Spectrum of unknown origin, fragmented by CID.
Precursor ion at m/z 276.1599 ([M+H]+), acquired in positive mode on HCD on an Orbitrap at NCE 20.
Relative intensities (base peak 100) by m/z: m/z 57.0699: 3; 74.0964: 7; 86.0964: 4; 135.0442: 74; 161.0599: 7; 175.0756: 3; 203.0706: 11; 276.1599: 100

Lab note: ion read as [M+H]+, so M = 276.1599 - 1.0073 = 275.1526 Da.
Mass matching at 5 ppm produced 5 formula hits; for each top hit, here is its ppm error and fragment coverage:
C9H21N7OS -0.7 ppm, 13%
C16H21NO3 +1.7 ppm, 100%
C13H22FNO4 -2.4 ppm, 13%
C14H23F2NS +2.5 ppm, 23%
Since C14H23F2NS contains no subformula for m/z 135.0442, and C16H21NO3 yields C8H7O2+, the latter is preferred.
Preferred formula C16H21NO3 -- +1.7 ppm, RDBE 7, strongest fragment support.
Identify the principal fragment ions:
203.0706 C12H11O3+, loss of C4H11N
161.0599 C10H9O2+, loss of C6H13NO
135.0442 C8H7O2+, loss of C8H15NO; methylenedioxybenzyl or methoxybenzoyl
86.0964 C5H12N+, loss of C11H10O3
74.0964 C4H12N+, loss of C12H10O3
Substructures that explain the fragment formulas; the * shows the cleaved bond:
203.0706 *C(=O)C=CCCc1ccc2c(c1)OCO2
135.0442 *Cc1ccc2c(c1)OCO2
74.0964 *NCC(C)C
Assigned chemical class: Organoheterocyclic compounds / Benzodioxoles
Q: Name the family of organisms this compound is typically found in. Piperaceae
Taken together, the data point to 4,5-Dihydropiperlonguminine (C16H21NO3; C(C=CC(=O)NCC(C)C)Cc1ccc2c(c1)OCO2).
